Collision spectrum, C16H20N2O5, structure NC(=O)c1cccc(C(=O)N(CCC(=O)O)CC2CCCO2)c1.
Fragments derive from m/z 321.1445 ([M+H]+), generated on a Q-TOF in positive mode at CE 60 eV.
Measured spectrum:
mz: 65.038 70.064 74.015 75.023 92.050 93.034 103.018 120.045 148.040
Relative intensity: 21 4 6 64 99 4 100 70 53
label: [C5H5+] [C4H8N+] [C6H2+] [C6H3+] [C6H6N+] [C6H5O+] [C7H3O+] [C7H6NO+] [C8H6NO2+]
